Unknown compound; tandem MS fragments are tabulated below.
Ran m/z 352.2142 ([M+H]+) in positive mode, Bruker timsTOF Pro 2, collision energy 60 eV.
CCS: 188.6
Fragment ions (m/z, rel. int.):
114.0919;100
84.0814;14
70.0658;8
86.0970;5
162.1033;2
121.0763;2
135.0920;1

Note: [M+H]+ assumed; M = 352.2142 - 1.0073 = 351.2069 Da.
Formula: C20H25N5O, +2.9 ppm, RDBE 11 (one of 23 candidates at 10 ppm).
Product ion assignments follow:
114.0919 C6H12NO+, loss of C14H14N4
86.0970 C5H12N+, loss of C15H14N4O
84.0814 C5H10N+, loss of C15H16N4O
70.0658 C4H8N+, loss of C16H18N4O
Substructures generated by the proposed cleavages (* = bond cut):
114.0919 *CCN1CCOCC1
These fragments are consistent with 3,5-dimethyl-N-[2-(morpholin-4-yl)ethyl]-2-phenylpyrazolo[1,5-a]pyrimidin-7-amine, C20H25N5O (Cc1cc(NCCN2CCOCC2)n2nc(-c3ccccc3)c(C)c2n1).
